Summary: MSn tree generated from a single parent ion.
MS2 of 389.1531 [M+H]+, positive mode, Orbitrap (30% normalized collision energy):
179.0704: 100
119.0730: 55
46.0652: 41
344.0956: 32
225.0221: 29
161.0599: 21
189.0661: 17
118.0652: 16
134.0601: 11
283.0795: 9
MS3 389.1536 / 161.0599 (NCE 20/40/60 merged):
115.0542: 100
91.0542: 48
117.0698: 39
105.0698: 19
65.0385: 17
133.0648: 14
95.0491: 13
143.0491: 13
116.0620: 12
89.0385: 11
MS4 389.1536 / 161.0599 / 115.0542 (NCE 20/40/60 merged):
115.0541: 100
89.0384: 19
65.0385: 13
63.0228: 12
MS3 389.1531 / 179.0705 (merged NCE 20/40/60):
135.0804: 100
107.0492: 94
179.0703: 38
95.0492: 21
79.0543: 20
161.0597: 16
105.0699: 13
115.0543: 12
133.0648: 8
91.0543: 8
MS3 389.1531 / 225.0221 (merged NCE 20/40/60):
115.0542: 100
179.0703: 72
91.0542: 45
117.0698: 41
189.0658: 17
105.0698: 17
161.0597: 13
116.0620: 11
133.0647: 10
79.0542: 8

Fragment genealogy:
C20H25N2O4S+, minus C10H16N2O2S gives C10H9O2+, minus CH2O2 gives C9H7+
C20H25N2O4S+, minus C10H16N2 gives C10H9O4S+
formula	C20H24N2O4S
smiles	c1ccc(C(CNS(=O)(=O)c2cc(C(=O)O)cc3c2CCC3)N(C)C)cc1
